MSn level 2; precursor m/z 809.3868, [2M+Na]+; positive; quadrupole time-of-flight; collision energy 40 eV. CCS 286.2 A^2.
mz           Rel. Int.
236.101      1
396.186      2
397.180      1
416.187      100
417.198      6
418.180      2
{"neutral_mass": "393.1976", "formula": "C19H25F2N5O2", "precursor_ion": "C38H50F4N10NaO4+"}
